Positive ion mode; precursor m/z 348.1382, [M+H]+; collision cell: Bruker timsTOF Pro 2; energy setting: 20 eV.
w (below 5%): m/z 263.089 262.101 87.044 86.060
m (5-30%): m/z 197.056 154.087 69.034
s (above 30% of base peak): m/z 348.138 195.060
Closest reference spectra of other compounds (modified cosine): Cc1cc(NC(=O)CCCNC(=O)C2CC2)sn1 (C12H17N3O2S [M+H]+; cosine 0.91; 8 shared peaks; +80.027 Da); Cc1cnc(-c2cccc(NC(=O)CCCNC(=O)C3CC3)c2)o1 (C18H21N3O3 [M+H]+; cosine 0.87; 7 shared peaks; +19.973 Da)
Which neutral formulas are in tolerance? C17H21N3O3S (+1.6 ppm), C10H15F6N7 (+4.6 ppm), C17H21F4NS (-6.2 ppm), C11H26ClN3O5S (+7.9 ppm), C14H23Cl2N5O (+8.5 ppm); 72 CHNOPSFCl formulas within 10 ppm
Identify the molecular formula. C17H21N3O3S
What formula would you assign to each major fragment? 195.060 C9H11N2OS+, 154.087 C8H12NO2+, 69.034 C4H5O+
Canonical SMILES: Cc1cc(-c2csc(NC(=O)CCCNC(=O)C3CC3)n2)c(C)o1
